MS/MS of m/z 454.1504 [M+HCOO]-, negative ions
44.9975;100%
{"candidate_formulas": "C13H21F2N7O6 (+0.1 ppm), C15H24F5NO6 (-0.4 ppm), C23H23NO6 (-0.8 ppm), C16H20F5N5O2 (-3.7 ppm); 69 CHNOPSFCl formulas within 5 ppm", "formula": "C23H23NO6", "precursor_ion": "C24H24NO8-", "smiles": "COc1ccc2c(=O)c(Oc3ccc(C(=O)NCC4CCCO4)cc3)c(C)oc2c1", "instrument": "Orbitrap ID-X", "collision_energy": "NCE 20"}
